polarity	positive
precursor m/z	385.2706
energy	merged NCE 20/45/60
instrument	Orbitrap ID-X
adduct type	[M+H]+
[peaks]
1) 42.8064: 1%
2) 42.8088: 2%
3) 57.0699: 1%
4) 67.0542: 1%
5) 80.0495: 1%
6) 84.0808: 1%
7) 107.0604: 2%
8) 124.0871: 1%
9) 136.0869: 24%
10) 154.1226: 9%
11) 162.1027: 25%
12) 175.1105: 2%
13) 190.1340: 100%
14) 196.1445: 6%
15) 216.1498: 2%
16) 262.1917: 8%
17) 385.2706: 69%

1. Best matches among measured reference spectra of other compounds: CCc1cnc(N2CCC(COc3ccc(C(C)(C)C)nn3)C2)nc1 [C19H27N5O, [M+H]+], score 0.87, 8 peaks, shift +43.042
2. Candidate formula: C21H32N6O
3. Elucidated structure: CCc1cc(N2CCCC(Nc3cc(COC)nc(C(C)(C)C)n3)C2)ncn1
